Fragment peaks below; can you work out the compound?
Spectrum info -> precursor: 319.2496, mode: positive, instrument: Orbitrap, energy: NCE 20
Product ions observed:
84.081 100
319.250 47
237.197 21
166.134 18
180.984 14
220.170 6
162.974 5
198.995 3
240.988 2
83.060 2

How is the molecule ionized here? [M+H]+. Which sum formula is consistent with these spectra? C18H30N4O. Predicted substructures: amide; primary amine; pyrrolidine; imidazole. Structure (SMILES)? Cc1nccn1CC1CCCN1C(=O)CC1(CN)CCCCC1.
